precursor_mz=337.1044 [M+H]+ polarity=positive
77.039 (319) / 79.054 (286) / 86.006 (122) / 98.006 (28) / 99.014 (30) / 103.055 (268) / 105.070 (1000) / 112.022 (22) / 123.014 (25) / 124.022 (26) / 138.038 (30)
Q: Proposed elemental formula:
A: C16H20N2O2S2
Q: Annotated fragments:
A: 105.070 C8H9+; 103.055 C8H7+; 86.006 C3H4NS+; 79.054 C6H7+; 77.039 C6H5+
Q: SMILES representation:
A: O=S(=O)(CCc1ccccc1)N1CCCCC1c1nccs1
Q: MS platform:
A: Bruker timsTOF Pro 2
Q: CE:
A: 60 eV
Q: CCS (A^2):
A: 170.8
